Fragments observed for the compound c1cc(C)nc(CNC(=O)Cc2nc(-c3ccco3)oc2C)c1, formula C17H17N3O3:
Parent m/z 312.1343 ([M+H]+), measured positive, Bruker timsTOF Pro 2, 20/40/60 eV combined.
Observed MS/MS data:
69.0339=94, 77.0389=99, 79.0547=107, 94.0294=223, 95.0135=356, 97.0290=47, 106.0658=421, 123.0925=496, 162.0558=360, 190.0506=1000, 294.1236=73, 312.1347=553
Ion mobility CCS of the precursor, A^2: 175.3
